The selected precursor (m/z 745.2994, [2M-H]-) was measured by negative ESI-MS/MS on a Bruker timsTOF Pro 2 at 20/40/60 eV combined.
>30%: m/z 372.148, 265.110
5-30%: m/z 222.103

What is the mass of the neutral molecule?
373.1539
MolecularFormula:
C21H19N5O2
Main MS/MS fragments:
372.148 C21H18N5O2-, 265.110 C15H13N4O-, 222.103 C14H12N3-
Moieties:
amide; benzene ring; pyridine; pyrazole
In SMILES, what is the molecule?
CCn1ncc2c(C(=O)NCc3ccc(O)nc3)cc(-c3ccccc3)nc21
